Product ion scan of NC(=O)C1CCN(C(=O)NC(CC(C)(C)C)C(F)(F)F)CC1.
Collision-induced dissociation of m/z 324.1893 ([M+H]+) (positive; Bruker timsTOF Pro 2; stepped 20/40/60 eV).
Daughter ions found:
(67.0549 | 3) <C5H7+>
(84.0814 | 23) <C5H10N+>
(94.0666 | 6)
(110.0604 | 12) <C6H8NO+>
(112.0762 | 93) <C6H10NO+>
(127.0871 | 17) <C6H11N2O+>
(155.0821 | 100) <C7H11N2O2+>
(324.1903 | 15) <C14H25F3N3O2+>
Ion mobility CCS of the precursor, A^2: 171.7
